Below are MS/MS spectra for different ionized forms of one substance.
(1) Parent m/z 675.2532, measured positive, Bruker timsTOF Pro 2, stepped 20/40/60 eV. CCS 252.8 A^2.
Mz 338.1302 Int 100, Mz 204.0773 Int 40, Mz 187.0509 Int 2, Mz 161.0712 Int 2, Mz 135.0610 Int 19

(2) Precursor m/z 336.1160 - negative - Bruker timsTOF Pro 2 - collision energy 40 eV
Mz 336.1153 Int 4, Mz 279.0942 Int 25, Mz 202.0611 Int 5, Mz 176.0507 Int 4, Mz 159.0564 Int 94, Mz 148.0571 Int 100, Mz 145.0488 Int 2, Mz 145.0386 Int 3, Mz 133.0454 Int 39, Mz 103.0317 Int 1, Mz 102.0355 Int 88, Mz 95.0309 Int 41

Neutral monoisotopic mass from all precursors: 337.1230 from 675.2532 as [2M+H]+, 337.1233 from 336.1160 as [M-H]-.
Question: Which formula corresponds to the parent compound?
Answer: C19H16FN3O2
Question: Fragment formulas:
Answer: from the [2M+H]+ precursor, 338.1302 C19H17FN3O2+, 204.0773 C10H10N3O2+, 135.0610 C9H8F+
Question: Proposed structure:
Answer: Cc1nnc(-c2cccc(C(=O)NC3CCc4ccc(F)cc43)c2)o1
Question: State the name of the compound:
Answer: N-(6-fluoro-2,3-dihydro-1H-inden-1-yl)-3-(5-methyl-1,3,4-oxadiazol-2-yl)benzamide
